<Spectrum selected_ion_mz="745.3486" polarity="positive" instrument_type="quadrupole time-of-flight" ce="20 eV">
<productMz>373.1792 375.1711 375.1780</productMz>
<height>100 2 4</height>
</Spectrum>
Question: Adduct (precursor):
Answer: [2M+H]+
Question: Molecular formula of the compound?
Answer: C20H25ClN4O
Question: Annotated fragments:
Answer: 373.1792 C20H26ClN4O+
